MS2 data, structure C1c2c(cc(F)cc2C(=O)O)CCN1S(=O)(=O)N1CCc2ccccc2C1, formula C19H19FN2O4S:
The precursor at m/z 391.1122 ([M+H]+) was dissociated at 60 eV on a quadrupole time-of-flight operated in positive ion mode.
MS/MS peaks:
103.0551 = 23 / 105.0708 = 20 / 115.0549 = 22 / 117.0580 = 54 / 130.0657 = 21 / 132.0816 = 100 / 133.0456 = 16 / 138.0720 = 16 / 148.0562 = 13 / 149.0406 = 15 / 178.0669 = 30 / 194.0616 = 31
